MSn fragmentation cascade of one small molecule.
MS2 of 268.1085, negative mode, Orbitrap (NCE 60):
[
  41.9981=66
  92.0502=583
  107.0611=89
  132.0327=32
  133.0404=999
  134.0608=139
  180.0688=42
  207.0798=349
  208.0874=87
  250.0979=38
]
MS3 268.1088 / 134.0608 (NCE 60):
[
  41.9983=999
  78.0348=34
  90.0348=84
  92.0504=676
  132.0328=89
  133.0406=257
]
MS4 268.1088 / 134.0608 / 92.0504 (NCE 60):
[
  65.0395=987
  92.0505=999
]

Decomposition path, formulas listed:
C15H14N3O2-, minus C7H6N2O gives C8H8NO-, minus C2H2O gives C6H6N-
Name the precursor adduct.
[M-H]-
What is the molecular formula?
C15H15N3O2
SMILES:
CC(=O)Nc1ccc(C(=O)Nc2ccccc2N)cc1
Compound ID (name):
Tacedinaline
